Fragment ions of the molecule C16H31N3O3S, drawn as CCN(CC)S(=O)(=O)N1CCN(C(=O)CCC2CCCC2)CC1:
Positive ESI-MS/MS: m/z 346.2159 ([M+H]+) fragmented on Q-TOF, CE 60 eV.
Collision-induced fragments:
mz_values: [74.097, 77.039, 79.055, 81.070, 83.061, 85.076, 91.055, 149.039]
intensity_values: [25, 26, 100, 22, 26, 44, 20, 20]
ion: ["C4H12N+", "C6H5+", "C6H7+", "C6H9+", "C4H7N2+", "C4H9N2+", "C7H7+", null]
CCS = 184.5
